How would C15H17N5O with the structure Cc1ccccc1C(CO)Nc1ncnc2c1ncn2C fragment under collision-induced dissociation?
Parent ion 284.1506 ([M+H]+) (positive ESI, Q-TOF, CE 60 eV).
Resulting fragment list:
{77.039, 98} (C6H5+) | {79.030, 80} | {81.045, 97} | {91.055, 777} (C7H7+) | {105.070, 95} (C8H9+) | {106.040, 292} |
{108.056, 224} | {115.055, 929} (C9H7+) | {117.070, 175} (C9H9+) | {123.067, 240} | {133.052, 999} (C6H5N4+) | {150.078, 607} (C6H8N5+)
CCS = 165.0
